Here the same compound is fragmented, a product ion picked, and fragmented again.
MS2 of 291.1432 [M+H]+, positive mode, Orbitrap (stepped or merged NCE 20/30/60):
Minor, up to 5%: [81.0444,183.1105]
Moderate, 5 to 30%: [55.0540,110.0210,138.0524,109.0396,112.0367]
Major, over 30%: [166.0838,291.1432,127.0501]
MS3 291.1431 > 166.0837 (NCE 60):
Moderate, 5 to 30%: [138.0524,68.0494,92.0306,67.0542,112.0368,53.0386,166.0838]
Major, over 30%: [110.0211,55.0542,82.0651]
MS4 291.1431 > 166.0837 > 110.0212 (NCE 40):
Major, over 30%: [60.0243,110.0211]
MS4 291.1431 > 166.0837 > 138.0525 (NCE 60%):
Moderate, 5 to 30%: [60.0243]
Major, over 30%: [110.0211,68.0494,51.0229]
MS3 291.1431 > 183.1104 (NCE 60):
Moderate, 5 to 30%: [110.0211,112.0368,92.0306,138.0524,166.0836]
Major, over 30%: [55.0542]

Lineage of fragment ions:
C12H18F3N4O+ -(C5H7N3O)-> C7H11F3N+ -(C4H8)-> C3H3F3N+
C12H18F3N4O+ -(C5H7N3O)-> C7H11F3N+ -(C2H4)-> C5H7F3N+
C12H18F3N4O+ -(C5H4N2O)-> C7H14F3N2+
{"formula": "C12H17F3N4O", "name": "2-methyl-N-[1-(2,2,2-trifluoroethyl)piperidin-4-yl]-1H-imidazole-4-carboxamide", "smiles": "Cc1ncc(C(=O)NC2CCN(CC(F)(F)F)CC2)[nH]1"}
